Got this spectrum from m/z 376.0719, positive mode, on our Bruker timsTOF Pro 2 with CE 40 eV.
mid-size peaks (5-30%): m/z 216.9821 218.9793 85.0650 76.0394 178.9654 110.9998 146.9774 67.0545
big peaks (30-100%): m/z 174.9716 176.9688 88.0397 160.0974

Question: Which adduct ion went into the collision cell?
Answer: [M+H]+
Question: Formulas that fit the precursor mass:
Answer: C16H19Cl2NO5 (+1.6 ppm), C10H14ClN9O3S (+4.6 ppm), C17H17ClF3NOS (-6.7 ppm); 150 CHNOPSFCl formulas within 10 ppm
Question: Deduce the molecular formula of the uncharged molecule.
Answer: C16H19Cl2NO5
Question: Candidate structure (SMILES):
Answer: O=C(O)CN(C(=O)CCOc1ccc(Cl)cc1Cl)C1CCOCC1
Question: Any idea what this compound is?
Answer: 2-[3-(2,4-dichlorophenoxy)-N-(oxan-4-yl)propanamido]acetic acid
